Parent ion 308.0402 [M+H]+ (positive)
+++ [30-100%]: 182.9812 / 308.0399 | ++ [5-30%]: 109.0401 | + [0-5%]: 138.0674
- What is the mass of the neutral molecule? 307.0320
- Which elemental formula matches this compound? C13H14BrN3O
- What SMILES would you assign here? c1nn(C)cc1C(=O)NCc1cccc(C)c1Br
- Instrument: Bruker timsTOF Pro 2
- Which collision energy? 20 eV
